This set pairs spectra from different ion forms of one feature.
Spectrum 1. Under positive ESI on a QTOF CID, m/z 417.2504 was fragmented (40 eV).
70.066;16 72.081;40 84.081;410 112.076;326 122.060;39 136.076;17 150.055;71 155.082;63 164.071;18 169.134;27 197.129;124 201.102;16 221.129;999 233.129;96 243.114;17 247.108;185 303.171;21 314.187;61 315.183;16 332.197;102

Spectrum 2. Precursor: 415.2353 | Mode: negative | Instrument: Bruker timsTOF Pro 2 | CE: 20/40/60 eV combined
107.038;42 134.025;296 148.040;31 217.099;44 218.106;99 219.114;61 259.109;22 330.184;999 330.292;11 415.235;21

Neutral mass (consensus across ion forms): 416.2431 from 417.2504 as [M+H]+; 416.2426 from 415.2353 as [M-H]-
Q: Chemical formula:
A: C22H32N4O4
Q: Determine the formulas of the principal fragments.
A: from the [M-H]- precursor, 330.184 C18H24N3O3-, 219.114 C12H15N2O2-, 218.106 C12H14N2O2-, 217.099 C12H13N2O2-, 134.025 C7H4NO2-
Q: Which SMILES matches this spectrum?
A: CC(C)NC(=O)N1CCCC(C(=O)Nc2cccc(OCC(=O)N3CCCC3)c2)C1
